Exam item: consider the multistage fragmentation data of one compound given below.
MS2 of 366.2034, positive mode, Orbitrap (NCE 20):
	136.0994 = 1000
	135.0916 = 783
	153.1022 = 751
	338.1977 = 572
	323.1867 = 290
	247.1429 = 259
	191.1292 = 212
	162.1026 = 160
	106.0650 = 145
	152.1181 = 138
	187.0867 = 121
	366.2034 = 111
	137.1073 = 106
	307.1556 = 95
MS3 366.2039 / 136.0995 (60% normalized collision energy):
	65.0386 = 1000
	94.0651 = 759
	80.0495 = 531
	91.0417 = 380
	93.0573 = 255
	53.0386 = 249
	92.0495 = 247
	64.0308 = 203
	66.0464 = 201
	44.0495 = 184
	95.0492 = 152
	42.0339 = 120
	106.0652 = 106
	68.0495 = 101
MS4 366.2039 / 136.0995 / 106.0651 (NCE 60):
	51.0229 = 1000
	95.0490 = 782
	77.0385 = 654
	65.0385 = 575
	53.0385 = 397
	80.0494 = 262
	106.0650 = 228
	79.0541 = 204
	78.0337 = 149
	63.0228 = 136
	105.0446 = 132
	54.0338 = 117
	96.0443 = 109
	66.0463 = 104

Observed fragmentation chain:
C19H24N7O+, minus C11H12N5O gives C8H12N2+, minus CH4N gives C7H8N+
Fragmented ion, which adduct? [M+H]+
Composition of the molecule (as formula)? C19H23N7O
Enter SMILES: Cc1nnnn1C(Cc1ccccc1)C(=O)NCc1cccc(N(C)C)n1
